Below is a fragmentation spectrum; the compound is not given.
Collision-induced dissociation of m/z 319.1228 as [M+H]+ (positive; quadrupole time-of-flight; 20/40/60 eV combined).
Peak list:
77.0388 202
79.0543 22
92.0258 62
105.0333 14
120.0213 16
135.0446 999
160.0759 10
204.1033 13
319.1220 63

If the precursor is [M+H]+, then M = 319.1228 - 1.0073 = 318.1155 Da.
Candidates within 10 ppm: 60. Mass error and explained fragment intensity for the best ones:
C15H18N4O2S +1.5 ppm, 100%
C10H19ClN8S +4.2 ppm, 100%
C12H16F2N4O4 +4.9 ppm, 100%
Candidates C15H18N4O2S and C10H19ClN8S share identical fragment coverage; final call C15H18N4O2S (+1.5 ppm, RDBE 9).
Annotated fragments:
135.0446 C8H7O2+, loss of C7H12N4S; methylenedioxybenzyl or methoxybenzoyl
77.0388 C6H5+, loss of C9H14N4O2S; phenyl
These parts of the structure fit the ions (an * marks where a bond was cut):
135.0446 *C(=O)c1ccccc1OC
77.0388 *c1ccccc1*
With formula C15H18N4O2S, the structure that explains the spectrum is c1(N2CCN(C(=O)c3ccccc3OC)CC2)nc(C)ns1.
